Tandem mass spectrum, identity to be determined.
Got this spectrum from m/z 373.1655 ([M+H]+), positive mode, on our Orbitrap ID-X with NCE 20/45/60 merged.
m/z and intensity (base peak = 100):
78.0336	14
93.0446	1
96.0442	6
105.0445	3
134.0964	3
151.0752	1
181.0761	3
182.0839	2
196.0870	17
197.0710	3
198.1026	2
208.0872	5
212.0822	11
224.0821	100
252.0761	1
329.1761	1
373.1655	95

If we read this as [M+H]+, the neutral should be 373.1655 - 1.0073 = 372.1582 Da.
Q: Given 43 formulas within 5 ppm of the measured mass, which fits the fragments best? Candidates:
C22H20N4O2 -1.1 ppm, 100%
C15H17FN10O +3.1 ppm, 99%
C19H21FN4O3 -4.2 ppm, 100%
Fragment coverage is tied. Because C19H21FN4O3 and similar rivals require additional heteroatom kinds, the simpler C22H20N4O2 is chosen (-1.1 ppm; RDBE 15).
Breaking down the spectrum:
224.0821 C13H10N3O+, loss of C9H11NO
212.0822 C12H10N3O+, loss of C10H11NO
208.0872 C13H10N3+, loss of C9H11NO2
196.0870 C12H10N3+, loss of C10H11NO2
Note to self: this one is c1(-n2c(=O)n(CC(=O)Nc3cccc(C)c3C)c3cccnc32)ccccc1, C22H20N4O2.
